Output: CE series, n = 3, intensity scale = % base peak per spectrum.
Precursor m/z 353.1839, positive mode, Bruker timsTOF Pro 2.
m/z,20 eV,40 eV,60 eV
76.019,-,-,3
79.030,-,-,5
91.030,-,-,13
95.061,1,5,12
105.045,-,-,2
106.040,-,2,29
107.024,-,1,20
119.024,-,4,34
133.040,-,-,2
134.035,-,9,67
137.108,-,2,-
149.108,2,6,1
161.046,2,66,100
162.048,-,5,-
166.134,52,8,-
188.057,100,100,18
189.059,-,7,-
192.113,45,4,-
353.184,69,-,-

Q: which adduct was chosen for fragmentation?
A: [M+H]+
Q: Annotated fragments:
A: 192.113 C10H14N3O+, 188.057 C8H6N5O+, 166.134 C9H16N3+, 134.035 C6H4N3O+, 119.024 C6H3N2O+, 106.040 C5H4N3+, 95.061 C5H7N2+, 91.030 C5H3N2+
Q: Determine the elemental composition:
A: C17H20N8O
Q: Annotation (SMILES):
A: Cn1cc(CC2CCN(C(=O)Nc3ccc(-n4nccn4)nc3)C2)cn1
